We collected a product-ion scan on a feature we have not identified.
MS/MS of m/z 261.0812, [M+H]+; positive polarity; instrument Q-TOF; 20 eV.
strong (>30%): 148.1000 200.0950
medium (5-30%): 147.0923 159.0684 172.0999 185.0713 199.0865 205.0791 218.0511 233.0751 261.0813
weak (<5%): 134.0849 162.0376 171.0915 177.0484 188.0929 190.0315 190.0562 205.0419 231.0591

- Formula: C12H12N4OS
- Putative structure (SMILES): c1ccc2c(c1)N(C)CCN2C(=O)c1csnn1
